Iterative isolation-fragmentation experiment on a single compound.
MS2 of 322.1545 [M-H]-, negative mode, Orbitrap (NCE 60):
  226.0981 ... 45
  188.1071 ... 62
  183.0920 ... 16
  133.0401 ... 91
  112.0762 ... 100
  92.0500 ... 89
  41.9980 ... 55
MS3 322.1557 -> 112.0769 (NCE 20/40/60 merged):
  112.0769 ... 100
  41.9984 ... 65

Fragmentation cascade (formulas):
C19H20N3O2- -(C13H10N2O)-> C6H10NO-
- Write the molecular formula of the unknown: C19H21N3O2
- Output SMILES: Cc1ccnc(NC(=O)c2cccc(NC(=O)C3CCCC3)c2)c1
